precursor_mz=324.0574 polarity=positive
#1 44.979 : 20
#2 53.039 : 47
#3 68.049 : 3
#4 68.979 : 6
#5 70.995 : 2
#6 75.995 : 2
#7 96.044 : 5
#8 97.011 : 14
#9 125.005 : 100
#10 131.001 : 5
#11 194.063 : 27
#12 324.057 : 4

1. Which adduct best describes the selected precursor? [M+H]+
2. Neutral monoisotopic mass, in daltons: 323.0495
3. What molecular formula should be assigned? C14H14ClN3O2S
4. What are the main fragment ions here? 194.063 C10H12NOS+, 131.001 C4H4ClN2O+, 125.005 C6H5OS+, 97.011 C5H5S+, 53.039 C4H5+
5. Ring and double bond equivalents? 9
6. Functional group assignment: amide, pyrrolidine, thiophene, pyrimidine, aryl chloride
7. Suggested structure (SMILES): Cc1csc(C(=O)N2CCC(Oc3ncc(Cl)cn3)C2)c1
8. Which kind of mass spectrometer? Orbitrap ID-X, MSn scans merged into one pseudo-MS2
9. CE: stepped or merged NCE 20/30/40/60
